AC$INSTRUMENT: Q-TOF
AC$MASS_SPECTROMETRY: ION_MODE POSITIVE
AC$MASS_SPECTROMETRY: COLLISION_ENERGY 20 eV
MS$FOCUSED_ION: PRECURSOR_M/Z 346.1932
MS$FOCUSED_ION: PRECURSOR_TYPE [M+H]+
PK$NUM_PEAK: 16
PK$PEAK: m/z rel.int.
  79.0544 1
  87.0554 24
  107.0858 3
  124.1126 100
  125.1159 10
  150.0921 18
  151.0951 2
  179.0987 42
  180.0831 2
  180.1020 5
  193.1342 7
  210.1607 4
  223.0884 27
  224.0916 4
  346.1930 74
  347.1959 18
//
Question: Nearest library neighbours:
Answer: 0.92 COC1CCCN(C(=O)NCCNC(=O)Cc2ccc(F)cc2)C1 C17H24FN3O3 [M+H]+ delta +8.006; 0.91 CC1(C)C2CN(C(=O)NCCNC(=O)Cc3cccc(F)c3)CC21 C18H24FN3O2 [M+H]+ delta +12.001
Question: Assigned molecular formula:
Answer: C19H24FN3O2
Question: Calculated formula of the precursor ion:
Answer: C19H25FN3O2+
Question: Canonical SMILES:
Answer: O=C(Cc1cccc(F)c1)NCCNC(=O)N1CC2CC=CCC2C1
